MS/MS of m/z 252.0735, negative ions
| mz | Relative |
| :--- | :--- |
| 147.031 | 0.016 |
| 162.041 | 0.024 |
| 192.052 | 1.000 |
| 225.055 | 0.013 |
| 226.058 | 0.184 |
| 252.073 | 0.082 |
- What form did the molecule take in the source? [M-H]-
- Monoisotopic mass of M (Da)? 253.0811
- Elemental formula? C9H11N5O4
- Give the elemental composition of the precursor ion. C9H10N5O4-
- Fragment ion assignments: 192.052 C7H6N5O2-
- Class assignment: Organoheterocyclic compounds > Pteridines and derivatives > Pterins and derivatives
- Structure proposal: Nc1nc(=O)c2nc(C(O)C(O)CO)cnc2[nH]1
- What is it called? neopterin
- Instrument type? Orbitrap ID-X
- Energy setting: 20% (normalized)
